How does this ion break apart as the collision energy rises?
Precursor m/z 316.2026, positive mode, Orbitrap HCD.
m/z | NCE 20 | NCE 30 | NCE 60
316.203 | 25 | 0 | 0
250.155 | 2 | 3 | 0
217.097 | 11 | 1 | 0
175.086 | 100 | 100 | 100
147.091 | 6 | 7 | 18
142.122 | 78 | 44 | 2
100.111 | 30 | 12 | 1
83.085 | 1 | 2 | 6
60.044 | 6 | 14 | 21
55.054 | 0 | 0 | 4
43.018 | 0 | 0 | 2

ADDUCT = [M+H]+
FRAGMENTS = 217.097 C12H13N2O2+, 175.086 C10H11N2O+, 147.091 C9H11N2+, 142.122 C8H16NO+, 100.111 C6H14N+, 60.044 C2H6NO+
FORMULA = C18H25N3O2
SMILES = Cc1cc2c(cc1C)NC(CC(=O)NC1CCCCC1)C(=O)N2
